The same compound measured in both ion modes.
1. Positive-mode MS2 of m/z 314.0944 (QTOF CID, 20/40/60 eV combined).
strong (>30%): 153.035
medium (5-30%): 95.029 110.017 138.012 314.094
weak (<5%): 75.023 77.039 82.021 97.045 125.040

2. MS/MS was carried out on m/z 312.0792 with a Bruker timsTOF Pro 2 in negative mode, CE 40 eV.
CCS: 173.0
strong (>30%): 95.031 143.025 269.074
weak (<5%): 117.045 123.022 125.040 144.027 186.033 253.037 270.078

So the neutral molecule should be 313.0871 from 314.0944 as [M+H]+; 313.0865 from 312.0792 as [M-H]-.
FORMULA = C16H12FN3O3
FRAGMENTS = from the [M-H]- precursor, 143.025 C8H3N2O-; 95.031 C6H4F-
NAME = 5-fluoro-2-methoxy-N-[3-(1,3,4-oxadiazol-2-yl)phenyl]benzamide
SMILES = COc1ccc(F)cc1C(=O)Nc1cccc(-c2nnco2)c1
